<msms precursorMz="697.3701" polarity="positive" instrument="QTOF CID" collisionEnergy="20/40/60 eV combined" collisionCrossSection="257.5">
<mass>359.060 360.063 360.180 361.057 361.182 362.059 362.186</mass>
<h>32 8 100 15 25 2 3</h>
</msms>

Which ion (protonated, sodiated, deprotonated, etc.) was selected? [2M+Na]+
What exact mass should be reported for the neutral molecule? 337.1903
Best-fit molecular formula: C19H23N5O
